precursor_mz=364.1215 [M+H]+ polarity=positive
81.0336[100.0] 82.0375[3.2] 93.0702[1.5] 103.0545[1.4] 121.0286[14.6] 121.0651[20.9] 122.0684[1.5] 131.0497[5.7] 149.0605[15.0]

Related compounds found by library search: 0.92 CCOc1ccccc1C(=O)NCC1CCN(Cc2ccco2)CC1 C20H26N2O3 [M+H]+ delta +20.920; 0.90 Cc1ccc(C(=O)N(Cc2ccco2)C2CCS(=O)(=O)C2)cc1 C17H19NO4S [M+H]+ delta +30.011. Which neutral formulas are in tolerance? C18H21NO5S (+0.5 ppm), C10H16F2N9O2P (+2.6 ppm), C14H12F3N9 (-7.0 ppm), C17H13F4N5 (+9.7 ppm); 96 CHNOPSFCl formulas within 10 ppm. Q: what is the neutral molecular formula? C18H21NO5S. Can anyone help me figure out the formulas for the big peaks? 149.0605 C9H9O2+; 121.0651 C8H9O+; 81.0336 C5H5O+. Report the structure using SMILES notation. CCOc1ccccc1C(=O)N(Cc1ccco1)C1CCS(=O)(=O)C1. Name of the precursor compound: N-(1,1-dioxo-1lambda6-thiolan-3-yl)-2-ethoxy-N-[(furan-2-yl)methyl]benzamide. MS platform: Bruker timsTOF Pro 2. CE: 40 eV. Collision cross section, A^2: 179.1.
